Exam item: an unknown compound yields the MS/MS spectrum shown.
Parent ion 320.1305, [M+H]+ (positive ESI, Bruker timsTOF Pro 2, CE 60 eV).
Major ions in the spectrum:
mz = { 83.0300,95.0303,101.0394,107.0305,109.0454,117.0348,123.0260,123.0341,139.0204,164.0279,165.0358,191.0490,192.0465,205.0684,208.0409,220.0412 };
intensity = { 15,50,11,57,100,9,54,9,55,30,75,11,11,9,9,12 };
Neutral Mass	319.1220
Precursor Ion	C17H19FNO4+
Fragments	220.0412 C11H7FNO3+, 192.0465 C10H7FNO2+, 165.0358 C9H6FO2+, 164.0279 C9H5FO2+, 109.0454 C7H6F+
Diagnostic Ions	109.0454 = fluorobenzyl
Formula	C17H18FNO4
Rdbe	9
Groups	amide, alcohol, benzene ring, aryl fluoride
Smiles	CC1CCCC1(O)CNC(=O)c1cc(=O)c2ccc(F)cc2o1
